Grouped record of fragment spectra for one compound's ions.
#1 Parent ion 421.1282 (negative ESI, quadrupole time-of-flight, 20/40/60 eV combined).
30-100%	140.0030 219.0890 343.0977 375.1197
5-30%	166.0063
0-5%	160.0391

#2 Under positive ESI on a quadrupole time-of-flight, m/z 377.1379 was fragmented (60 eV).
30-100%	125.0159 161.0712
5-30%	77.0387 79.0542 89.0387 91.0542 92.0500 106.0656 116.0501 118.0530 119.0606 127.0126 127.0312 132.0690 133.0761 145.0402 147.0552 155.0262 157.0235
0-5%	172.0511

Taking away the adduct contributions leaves 376.1300 from 421.1282 as [M+HCOO]-, 376.1306 from 377.1379 as [M+H]+.
- Which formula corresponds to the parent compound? C18H21ClN4O3
- Label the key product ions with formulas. from the [M+H]+ precursor, 161.0712 C9H9N2O+, 155.0262 C8H8ClO+, 133.0761 C8H9N2+, 125.0159 C7H6Cl+, 106.0656 C7H8N+
- Molecular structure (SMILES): COc1cccc(Cl)c1CC(=O)NCC1CCn2ncc(C(N)=O)c2C1
